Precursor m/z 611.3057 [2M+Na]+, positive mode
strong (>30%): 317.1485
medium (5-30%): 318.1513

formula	C15H22N2O4
instrument	Bruker timsTOF Pro 2
collision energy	20 eV
ccs	251.6
